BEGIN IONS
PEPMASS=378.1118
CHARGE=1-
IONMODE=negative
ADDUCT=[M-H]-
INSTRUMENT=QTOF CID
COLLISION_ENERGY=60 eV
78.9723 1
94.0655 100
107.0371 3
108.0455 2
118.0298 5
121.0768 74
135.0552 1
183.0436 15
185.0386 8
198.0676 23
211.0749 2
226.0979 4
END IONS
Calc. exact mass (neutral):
379.1202
Precursor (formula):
C17H20N3O5S-
Product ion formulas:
185.0386 C7H9N2O2S-, 121.0768 C7H9N2-, 118.0298 C7H4NO-, 94.0655 C6H8N-
What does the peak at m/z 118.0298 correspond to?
C7H4NO-
Loss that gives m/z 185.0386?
C10H11NO3
Elemental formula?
C17H21N3O5S
Index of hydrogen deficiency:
9
Which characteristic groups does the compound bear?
carboxylic acid, aniline nitrogen, sulfonamide, benzene ring, pyrazole
Name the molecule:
3-(4-cyclopropyl-1-methyl-1H-pyrazole-5-sulfonamido)-2-(propan-2-yloxy)benzoic acid
SMILES:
CC(C)Oc1c(NS(=O)(=O)c2c(C3CC3)cnn2C)cccc1C(=O)O
